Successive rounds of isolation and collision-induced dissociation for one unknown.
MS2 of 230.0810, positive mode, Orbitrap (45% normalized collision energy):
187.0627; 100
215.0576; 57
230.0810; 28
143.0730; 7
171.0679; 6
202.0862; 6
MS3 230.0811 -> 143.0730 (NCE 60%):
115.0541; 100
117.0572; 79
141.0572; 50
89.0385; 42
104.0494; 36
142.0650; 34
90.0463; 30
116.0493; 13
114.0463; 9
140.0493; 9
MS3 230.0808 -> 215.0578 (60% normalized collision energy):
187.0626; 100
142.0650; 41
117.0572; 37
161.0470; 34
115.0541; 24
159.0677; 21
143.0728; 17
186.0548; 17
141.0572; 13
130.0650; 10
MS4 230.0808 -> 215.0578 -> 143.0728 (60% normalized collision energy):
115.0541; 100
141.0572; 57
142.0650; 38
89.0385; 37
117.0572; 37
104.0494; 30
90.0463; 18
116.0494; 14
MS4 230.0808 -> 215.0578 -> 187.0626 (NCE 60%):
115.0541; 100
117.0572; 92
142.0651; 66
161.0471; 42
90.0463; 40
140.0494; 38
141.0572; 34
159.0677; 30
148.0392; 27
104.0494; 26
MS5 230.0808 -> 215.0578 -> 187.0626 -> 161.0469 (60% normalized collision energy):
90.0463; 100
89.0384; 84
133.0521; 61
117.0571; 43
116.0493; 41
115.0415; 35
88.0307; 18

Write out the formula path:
C13H12NO3+ -(C3H3O3)-> C10H9N+
C13H12NO3+ -(CH3)-> C12H9NO3+ -(C2O3)-> C10H9N+
C13H12NO3+ -(CH3)-> C12H9NO3+ -(CO)-> C11H9NO2+ -(C2H2)-> C9H7NO2+
Adduct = [M+H]+
Formula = C13H11NO3
Smiles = COc1ccc(-c2cncc(C(=O)O)c2)cc1
